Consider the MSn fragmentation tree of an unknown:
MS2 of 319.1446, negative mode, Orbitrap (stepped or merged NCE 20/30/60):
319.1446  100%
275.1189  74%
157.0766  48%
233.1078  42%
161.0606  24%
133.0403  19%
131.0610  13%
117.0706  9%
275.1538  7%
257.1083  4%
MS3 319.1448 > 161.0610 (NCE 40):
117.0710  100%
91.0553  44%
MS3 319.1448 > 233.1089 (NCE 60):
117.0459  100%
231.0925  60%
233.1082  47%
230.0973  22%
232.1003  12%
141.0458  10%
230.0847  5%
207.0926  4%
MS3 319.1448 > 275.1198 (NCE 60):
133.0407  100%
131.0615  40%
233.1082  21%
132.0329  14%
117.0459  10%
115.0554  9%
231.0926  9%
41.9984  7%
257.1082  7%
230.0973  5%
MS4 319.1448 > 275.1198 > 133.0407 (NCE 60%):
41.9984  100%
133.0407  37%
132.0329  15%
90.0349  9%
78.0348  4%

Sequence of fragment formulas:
C20H19N2O2- -(C4H6O2)-> C16H13N2-
C20H19N2O2- -(C2H4O)-> C18H15N2O- -(C11H10)-> C7H5N2O-
{"adduct": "[M-H]-", "formula": "C20H20N2O2", "smiles": "Cc1ccc(C2Nc3ccccc3NC3=C2C(=O)OC(C)C3)cc1"}
